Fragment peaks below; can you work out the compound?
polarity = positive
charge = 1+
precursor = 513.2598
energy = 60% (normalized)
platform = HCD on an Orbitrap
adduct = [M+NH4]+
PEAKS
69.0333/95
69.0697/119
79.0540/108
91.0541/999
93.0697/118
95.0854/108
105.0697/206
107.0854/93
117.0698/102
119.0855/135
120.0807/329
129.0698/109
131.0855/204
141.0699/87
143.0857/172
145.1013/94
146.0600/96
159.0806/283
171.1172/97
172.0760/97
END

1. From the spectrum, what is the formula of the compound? C28H33NO7
2. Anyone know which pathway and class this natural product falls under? Alkaloids; Pseudoalkaloids; Cytochalasan alkaloids
3. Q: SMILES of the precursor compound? CC1CC=CC2C3OC3(C)C(C)C3C(Cc4ccccc4)NC(=O)C23OC(=O)OC=CC(C)(O)C1=O
